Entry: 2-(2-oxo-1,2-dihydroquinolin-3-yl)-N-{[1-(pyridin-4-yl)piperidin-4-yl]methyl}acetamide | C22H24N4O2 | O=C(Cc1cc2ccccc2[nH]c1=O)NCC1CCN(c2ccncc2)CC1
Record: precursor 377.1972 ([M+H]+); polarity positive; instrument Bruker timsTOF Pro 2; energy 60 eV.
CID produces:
[79.042, 4]
[95.061, 4]
[103.054, 3]
[107.061, 10]
[108.068, 6]
[115.055, 3]
[120.068, 4]
[121.076, 5]
[128.050, 4]
[130.065, 43]
[133.076, 4]
[147.092, 3]
[158.060, 100]
[161.107, 4]
[175.123, 6]
[192.150, 10]
CCS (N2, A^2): 195.0
